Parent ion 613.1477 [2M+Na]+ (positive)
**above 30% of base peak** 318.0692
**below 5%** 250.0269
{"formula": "C13H14FN3O2S", "instrument": "Bruker timsTOF Pro 2", "collision_energy": "stepped 20/40/60 eV", "ccs": "292.7"}
